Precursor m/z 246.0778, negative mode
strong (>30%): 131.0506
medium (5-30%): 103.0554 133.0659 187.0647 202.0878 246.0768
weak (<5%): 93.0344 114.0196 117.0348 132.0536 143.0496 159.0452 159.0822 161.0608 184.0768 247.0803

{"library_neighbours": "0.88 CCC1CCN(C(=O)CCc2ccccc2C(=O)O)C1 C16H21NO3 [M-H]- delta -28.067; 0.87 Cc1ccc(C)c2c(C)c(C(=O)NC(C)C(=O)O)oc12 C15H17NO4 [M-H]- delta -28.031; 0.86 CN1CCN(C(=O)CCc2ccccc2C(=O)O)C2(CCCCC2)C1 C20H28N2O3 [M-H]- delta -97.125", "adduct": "[M-H]-", "candidate_formulas": "C10H14FNO5 (-2.1 ppm), C13H13NO4 (+2.5 ppm), C7H15F2NO6 (-6.7 ppm), C8H13F4NO3 (+7.8 ppm); 13 CHNOPSFCl formulas within 10 ppm", "formula": "C13H13NO4", "fragments": "133.0659 C9H9O-, 131.0506 C9H7O-, 103.0554 C8H7-", "smiles": "Cc1c(C(=O)NC(C)C(=O)O)oc2ccccc12", "name": "2-[(3-methyl-1-benzofuran-2-yl)formamido]propanoic acid", "instrument": "Bruker timsTOF Pro 2", "collision_energy": "stepped 20/40/60 eV", "ccs": "163.3"}
